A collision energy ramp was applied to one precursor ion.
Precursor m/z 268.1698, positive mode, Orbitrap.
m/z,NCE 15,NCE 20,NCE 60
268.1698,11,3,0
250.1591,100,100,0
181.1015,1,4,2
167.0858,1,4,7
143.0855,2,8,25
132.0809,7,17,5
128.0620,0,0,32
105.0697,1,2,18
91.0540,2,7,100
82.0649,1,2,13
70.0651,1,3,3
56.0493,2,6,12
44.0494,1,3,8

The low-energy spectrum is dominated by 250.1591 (C18H20N+), the high-energy spectrum by 91.0540 (C7H7+).
Question: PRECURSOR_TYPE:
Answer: [M+H]+
Question: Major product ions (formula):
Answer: 250.1591 C18H20N+; 143.0855 C11H11+; 132.0809 C9H10N+; 128.0620 C10H8+; 105.0697 C8H9+; 91.0540 C7H7+; 82.0649 C5H8N+; 56.0493 C3H6N+
Question: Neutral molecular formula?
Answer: C18H21NO
Question: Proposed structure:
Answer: OC(c1ccccc1)(c1ccccc1)C1CCNCC1
Question: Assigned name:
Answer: Azacyclonol
